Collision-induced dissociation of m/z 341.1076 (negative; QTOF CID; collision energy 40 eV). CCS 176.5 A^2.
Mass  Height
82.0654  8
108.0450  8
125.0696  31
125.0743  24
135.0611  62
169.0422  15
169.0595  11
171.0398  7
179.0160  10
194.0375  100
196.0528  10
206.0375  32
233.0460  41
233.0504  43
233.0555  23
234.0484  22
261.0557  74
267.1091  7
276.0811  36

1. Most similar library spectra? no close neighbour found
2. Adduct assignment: [M-H]-
3. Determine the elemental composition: C16H20ClFN2O3
4. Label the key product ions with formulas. 261.0557 C14H12ClNO2-; 194.0375 C10H9ClNO-; 135.0611 C9H8F-
5. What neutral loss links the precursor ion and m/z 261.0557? C2H7FNO
6. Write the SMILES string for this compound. CC(C)(C(=O)N1CCCC(O)(C(N)=O)C1)c1ccc(Cl)cc1F
